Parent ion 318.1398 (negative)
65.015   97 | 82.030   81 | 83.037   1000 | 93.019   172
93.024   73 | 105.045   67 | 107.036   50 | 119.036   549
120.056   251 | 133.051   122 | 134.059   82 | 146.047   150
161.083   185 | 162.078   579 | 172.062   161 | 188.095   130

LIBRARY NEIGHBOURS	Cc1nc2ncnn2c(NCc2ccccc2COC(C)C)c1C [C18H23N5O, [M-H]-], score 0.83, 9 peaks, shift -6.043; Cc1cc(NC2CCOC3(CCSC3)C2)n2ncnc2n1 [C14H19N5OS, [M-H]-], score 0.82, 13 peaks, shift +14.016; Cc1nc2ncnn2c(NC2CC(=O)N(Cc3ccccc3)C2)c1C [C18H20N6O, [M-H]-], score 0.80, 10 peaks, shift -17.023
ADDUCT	[M-H]-
CANDIDATE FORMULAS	C15H21N5OS (+1.2 ppm), C15H18FN5O2 (+8.2 ppm), C9H21ClF3N7 (-8.9 ppm); 31 CHNOPSFCl formulas within 10 ppm
FORMULA	C15H21N5OS
GROUPS	thioether, pyrimidine
SMILES	Cc1nc2ncnn2c(NC2CCOC3(CCSC3)C2)c1C
INSTRUMENT	Bruker timsTOF Pro 2
COLLISION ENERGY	60 eV
CCS	177.5
